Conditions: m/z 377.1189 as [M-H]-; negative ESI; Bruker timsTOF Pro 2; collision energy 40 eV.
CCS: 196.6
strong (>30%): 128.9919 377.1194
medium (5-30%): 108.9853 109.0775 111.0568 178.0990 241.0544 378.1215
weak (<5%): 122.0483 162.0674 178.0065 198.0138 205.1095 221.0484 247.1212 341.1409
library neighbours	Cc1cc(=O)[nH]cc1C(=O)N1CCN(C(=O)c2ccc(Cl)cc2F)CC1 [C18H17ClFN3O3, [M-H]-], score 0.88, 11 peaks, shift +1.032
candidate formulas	C15H23FN2O6S (+0.2 ppm), C18H20ClFN4O2 (+0.8 ppm), C16H19FN6O2S (-3.3 ppm), C17H23N4O2PS (-4.6 ppm); 132 CHNOPSFCl formulas within 10 ppm
formula	C18H20ClFN4O2
fragments	178.0990 C9H12N3O-; 128.9919 C6H3ClF-; 111.0568 C5H7N2O-; 109.0775 C6H9N2-; 108.9853 C6H2Cl-
smiles	CC(C)c1[nH]ncc1C(=O)N1CCN(C(=O)c2ccc(Cl)cc2F)CC1
